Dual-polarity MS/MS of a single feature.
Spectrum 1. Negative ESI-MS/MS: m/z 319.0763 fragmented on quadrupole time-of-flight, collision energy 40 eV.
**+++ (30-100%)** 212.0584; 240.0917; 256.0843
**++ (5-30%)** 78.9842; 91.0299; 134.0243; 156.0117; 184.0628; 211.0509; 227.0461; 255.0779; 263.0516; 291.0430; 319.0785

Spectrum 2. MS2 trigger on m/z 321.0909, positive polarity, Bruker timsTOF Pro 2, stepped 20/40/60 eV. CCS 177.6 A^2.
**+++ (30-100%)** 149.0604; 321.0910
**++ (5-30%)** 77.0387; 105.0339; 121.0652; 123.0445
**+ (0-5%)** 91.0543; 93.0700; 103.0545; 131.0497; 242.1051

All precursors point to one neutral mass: 320.0836 from 319.0763 as [M-H]-; 320.0836 from 321.0909 as [M+H]+.
- Candidate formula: C15H16N2O4S
- MS2 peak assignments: from the [M-H]- precursor, 291.0430 C13H11N2O4S-, 240.0917 C14H12N2O2-, 212.0584 C12H8N2O2-, 156.0117 C6H6NO2S-, 78.9842 CH3O2S-
- Compound: N-[(2,3-dihydro-1,4-benzodioxin-6-yl)methyl]-6-methanesulfonylpyridin-3-amine
- Write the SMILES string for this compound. CS(=O)(=O)c1ccc(NCc2ccc3c(c2)OCCO3)cn1
